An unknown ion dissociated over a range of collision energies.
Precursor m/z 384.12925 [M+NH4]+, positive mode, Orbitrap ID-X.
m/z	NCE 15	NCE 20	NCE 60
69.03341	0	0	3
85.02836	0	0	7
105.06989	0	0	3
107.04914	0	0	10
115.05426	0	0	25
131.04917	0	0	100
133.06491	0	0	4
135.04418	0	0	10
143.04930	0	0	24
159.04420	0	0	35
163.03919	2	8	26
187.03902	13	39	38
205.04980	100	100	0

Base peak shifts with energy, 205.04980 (C11H9O4+) first, then 131.04917 (C9H7O+) at the top of the ramp.
Question: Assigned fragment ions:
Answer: 205.04980 C11H9O4+, 187.03902 C11H7O3+, 163.03919 C9H7O3+, 159.04420 C10H7O2+, 143.04930 C10H7O+, 135.04418 C8H7O2+, 131.04917 C9H7O+, 115.05426 C9H7+
Question: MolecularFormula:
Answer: C17H18O9
Question: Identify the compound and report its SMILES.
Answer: O=C(O)C=Cc1ccc2occc2c1OC1OC(CO)C(O)C(O)C1O
